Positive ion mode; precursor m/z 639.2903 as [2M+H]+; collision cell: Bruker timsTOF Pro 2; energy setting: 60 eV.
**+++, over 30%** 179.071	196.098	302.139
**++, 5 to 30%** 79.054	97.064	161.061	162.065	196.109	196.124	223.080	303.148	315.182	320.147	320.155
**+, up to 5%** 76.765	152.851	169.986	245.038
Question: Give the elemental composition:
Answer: C17H21NO5
Question: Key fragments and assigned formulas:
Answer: 302.139 C17H20NO4+, 196.098 C10H14NO3+, 179.071 C10H11O3+, 97.064 C6H9O+, 79.054 C6H7+
Question: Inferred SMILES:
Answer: COc1cc(C(=O)O)ccc1CCNC(=O)C1CC2CCC1O2
